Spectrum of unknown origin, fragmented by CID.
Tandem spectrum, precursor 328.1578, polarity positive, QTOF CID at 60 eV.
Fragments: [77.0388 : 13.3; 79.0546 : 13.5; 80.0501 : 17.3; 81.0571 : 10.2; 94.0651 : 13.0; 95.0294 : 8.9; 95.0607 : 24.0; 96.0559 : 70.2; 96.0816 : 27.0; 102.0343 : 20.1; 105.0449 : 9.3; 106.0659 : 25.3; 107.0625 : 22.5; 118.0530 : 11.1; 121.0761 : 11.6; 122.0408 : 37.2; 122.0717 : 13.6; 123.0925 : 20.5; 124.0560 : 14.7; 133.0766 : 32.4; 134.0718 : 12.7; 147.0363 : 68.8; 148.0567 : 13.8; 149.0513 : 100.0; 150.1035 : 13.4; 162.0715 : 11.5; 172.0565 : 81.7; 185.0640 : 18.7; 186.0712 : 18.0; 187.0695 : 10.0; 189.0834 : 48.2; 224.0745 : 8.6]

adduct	[M+H]+
formula	C17H18FN5O
smiles	CC(=O)Nc1c[nH]nc1C1CCCN(c2cccc(F)c2C#N)C1
